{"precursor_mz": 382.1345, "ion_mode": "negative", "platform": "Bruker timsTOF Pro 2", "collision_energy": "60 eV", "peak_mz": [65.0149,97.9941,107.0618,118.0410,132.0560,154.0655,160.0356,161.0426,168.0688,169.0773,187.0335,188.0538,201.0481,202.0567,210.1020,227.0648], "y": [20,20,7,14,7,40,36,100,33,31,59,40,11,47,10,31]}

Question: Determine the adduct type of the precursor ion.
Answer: [M-H]-
Question: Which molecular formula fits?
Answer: C19H21N5O2S
Question: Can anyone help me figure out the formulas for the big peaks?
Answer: 202.0567 C11H10N2S-, 188.0538 C11H10NS-, 187.0335 C10H7N2S-
Question: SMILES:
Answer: Cc1ccc(-c2csc(NC(=O)c3cn(CC4(C)COC4)nn3)n2)c(C)c1
